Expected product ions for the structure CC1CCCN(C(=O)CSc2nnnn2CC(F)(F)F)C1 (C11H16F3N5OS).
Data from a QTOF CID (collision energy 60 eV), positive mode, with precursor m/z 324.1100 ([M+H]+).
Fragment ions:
# m/z I ion
69.070 187 C5H9+
70.066 139 C4H8N+
76.022 1000 C2H6NS+
79.054 82 C6H7+
81.070 115 C6H9+
82.065 91 C5H8N+
83.086 261 C6H11+
84.081 166 C5H10N+
88.022 77 C3H6NS+
96.081 86 C6H10N+
98.097 528 C6H12N+
101.030 52
126.092 196 C7H12NO+
130.069 397 C6H12NS+
140.107 54 C8H14NO+
144.084 74 C7H14NS+
